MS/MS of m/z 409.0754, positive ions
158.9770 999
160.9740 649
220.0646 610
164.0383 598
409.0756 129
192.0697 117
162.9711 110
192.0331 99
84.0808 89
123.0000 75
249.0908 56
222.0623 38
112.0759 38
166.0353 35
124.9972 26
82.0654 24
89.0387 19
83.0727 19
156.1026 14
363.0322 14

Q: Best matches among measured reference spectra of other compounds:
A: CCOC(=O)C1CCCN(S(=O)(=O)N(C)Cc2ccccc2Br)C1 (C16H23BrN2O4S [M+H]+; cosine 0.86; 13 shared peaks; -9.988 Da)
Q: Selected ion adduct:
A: [M+H]+
Q: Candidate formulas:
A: C16H22Cl2N2O4S (+1.0 ppm), C13H15F6N2O4P (+1.9 ppm), C10H14ClF5N8S (+2.6 ppm), C16H16ClF3N2O5 (-4.6 ppm), C15H17ClN8S2 (-6.1 ppm); 263 CHNOPSFCl formulas within 10 ppm
Q: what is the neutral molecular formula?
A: C16H22Cl2N2O4S
Q: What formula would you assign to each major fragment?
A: 249.0908 C9H17N2O4S+; 220.0646 C8H14NO4S+; 192.0697 C7H14NO3S+; 192.0331 C6H10NO4S+; 164.0383 C5H10NO3S+; 158.9770 C7H5Cl2+; 123.0000 C7H4Cl+; 84.0808 C5H10N+
Q: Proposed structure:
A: CCOC(=O)C1CCCN(S(=O)(=O)N(C)Cc2cccc(Cl)c2Cl)C1
Q: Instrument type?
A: Bruker timsTOF Pro 2
Q: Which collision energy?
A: stepped 20/40/60 eV
Q: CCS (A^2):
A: 180.1
